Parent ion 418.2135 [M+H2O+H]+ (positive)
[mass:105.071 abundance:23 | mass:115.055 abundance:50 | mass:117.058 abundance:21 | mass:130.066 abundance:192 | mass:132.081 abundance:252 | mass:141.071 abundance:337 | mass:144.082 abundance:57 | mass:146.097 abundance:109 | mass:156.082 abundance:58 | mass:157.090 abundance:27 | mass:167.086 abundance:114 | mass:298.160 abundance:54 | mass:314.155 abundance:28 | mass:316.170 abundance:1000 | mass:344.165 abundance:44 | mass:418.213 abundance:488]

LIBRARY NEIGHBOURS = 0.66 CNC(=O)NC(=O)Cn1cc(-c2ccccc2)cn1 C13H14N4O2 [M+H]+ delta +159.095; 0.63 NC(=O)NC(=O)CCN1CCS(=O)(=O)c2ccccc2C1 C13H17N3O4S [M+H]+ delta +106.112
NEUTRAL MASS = 399.1947
CANDIDATE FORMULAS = C20H28F3N3S (+0.1 ppm), C25H25N3O2 (+2.5 ppm), C16H33NO8S (+7.4 ppm), C17H32F3N3S2 (-8.3 ppm); 77 CHNOPSFCl formulas within 10 ppm
FORMULA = C25H25N3O2
PRECURSOR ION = C25H28N3O3+
RDBE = 15
SMILES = c1cc(CC(O)CN2Cc3ccccc3CC2c2nnc(C)o2)cc2ccccc12
NAME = 1-[3-(5-methyl-1,3,4-oxadiazol-2-yl)-1,2,3,4-tetrahydroisoquinolin-2-yl]-3-(naphthalen-2-yl)propan-2-ol
INSTRUMENT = Bruker timsTOF Pro 2
COLLISION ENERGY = 20/40/60 eV combined
CCS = 197.9
